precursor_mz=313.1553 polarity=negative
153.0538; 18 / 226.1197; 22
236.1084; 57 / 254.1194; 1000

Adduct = [M-H]-
Formula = C18H22N2O3
Precursor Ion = C18H21N2O3-
Smiles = NC(=O)CC1(O)CCCN(C(=O)c2ccc3c(c2)CCC=C3)C1
Instrument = Bruker timsTOF Pro 2
Collision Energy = 20/40/60 eV combined
Ccs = 174.8
